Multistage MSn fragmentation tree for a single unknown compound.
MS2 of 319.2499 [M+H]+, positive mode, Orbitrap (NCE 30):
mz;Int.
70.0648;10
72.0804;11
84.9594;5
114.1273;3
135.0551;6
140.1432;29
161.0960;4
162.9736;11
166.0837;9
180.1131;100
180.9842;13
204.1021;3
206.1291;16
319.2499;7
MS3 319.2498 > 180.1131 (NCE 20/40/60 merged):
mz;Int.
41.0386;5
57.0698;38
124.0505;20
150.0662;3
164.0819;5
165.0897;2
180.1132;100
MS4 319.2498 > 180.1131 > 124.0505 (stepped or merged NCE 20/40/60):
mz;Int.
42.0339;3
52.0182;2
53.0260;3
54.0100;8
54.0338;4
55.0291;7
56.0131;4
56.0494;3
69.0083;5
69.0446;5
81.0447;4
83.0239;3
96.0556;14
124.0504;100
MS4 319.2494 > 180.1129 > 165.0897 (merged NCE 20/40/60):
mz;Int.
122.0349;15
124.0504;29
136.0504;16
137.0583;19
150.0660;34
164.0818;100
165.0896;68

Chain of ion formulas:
C18H31N4O+ -(C9H17N)-> C9H14N3O+ -(C4H8)-> C5H6N3O+
C18H31N4O+ -(C9H17N)-> C9H14N3O+ -(CH3)-> C8H11N3O+
Q: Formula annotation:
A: C18H30N4O
Q: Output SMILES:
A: CC1CCN(C(=O)Nc2cc(C(C)(C)C)nn2C)CC12CCC2
